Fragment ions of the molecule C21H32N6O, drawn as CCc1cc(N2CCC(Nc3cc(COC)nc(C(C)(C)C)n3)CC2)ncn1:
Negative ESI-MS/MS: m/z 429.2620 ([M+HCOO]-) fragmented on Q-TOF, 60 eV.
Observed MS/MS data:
{"data": [
  {"mz": 122.071, "h": 0.05, "label": "C6H8N3-"},
  {"mz": 163.124, "h": 0.08, "label": "C10H15N2-"},
  {"mz": 164.119, "h": 0.17, "label": "C9H14N3-"},
  {"mz": 190.134, "h": 0.04, "label": "C11H16N3-"},
  {"mz": 193.134, "h": 0.44, "label": "C11H17N2O-"},
  {"mz": 194.130, "h": 0.71, "label": "C10H16N3O-"},
  {"mz": 218.166, "h": 0.03, "label": "C13H20N3-"},
  {"mz": 220.146, "h": 1.00, "label": "C12H18N3O-"},
  {"mz": 248.177, "h": 0.21, "label": "C14H22N3O-"},
  {"mz": 383.256, "h": 0.08, "label": "C21H31N6O-"}
]}
CCS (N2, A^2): 222.2
